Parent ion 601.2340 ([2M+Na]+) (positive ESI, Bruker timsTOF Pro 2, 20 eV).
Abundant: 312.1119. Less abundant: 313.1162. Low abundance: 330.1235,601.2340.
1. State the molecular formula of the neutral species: C15H16FN3O2
2. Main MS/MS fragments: 312.1119 C15H16FN3NaO2+
